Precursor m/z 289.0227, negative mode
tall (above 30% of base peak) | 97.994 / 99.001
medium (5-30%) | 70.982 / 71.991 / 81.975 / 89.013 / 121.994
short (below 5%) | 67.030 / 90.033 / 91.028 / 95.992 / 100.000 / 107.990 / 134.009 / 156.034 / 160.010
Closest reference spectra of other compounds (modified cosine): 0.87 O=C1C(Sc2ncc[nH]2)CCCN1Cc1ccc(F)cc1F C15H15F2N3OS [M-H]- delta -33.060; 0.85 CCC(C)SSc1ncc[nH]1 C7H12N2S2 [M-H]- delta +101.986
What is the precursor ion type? [M-H]-
Candidate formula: C12H10N4OS2
Ion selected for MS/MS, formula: C12H9N4OS2-
Annotated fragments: 121.994 C5H2N2S-; 99.001 C3H3N2S-; 97.994 C3H2N2S-
What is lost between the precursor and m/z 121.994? C7H7N2OS
Write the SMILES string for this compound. N#Cc1ccsc1N1CCC(Sc2ncc[nH]2)C1=O
Which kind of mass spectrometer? Bruker timsTOF Pro 2
CE: 60 eV
CCS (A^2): 173.0
